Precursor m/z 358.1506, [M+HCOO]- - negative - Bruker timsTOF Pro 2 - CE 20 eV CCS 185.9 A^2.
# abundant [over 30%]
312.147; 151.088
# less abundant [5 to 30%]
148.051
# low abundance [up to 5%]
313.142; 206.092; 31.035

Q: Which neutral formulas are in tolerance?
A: C11H19F4N5O (-0.6 ppm), C16H24FNO2S (+3.9 ppm), C16H19N5O2 (-4.7 ppm), C19H23NOS (+7.5 ppm), C11H27N3O3S2 (+9.6 ppm); 25 CHNOPSFCl formulas within 10 ppm
Q: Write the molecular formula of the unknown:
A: C16H19N5O2
Q: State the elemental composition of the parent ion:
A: C17H20N5O4-
Q: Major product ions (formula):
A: 312.147 C16H18N5O2-, 151.088 C8H11N2O-, 148.051 C7H6N3O-
Q: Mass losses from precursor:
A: CH2O2 (formic acid from the adduct) to 312.147
Q: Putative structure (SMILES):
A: Cn1c(C#N)ccc1C(=O)NCC1CCCOC1c1cn[nH]c1
